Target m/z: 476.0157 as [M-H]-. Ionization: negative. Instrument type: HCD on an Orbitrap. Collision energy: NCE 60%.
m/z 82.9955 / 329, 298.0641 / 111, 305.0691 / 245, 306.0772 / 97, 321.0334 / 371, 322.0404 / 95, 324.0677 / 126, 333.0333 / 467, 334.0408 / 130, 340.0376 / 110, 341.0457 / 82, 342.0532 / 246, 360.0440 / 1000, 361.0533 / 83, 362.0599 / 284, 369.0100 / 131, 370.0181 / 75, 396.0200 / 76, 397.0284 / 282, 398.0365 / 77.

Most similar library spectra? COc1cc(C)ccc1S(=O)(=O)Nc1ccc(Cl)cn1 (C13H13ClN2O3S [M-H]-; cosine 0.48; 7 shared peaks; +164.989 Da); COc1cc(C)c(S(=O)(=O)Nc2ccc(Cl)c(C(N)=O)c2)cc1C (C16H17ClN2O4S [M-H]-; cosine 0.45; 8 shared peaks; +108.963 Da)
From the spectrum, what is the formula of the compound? C20H14Cl2FN5O2S
Any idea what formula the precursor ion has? C20H13Cl2FN5O2S-
Assigned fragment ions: 398.0365 C19H11Cl2FN5-; 362.0599 C19H10ClFN5-; 361.0533 C19H9ClFN5-
Which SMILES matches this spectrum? c1nc(Nc2ccc(F)c(Cl)c2)c2cc(-c3cnc(Cl)c(NS(C)(=O)=O)c3)ccc2n1
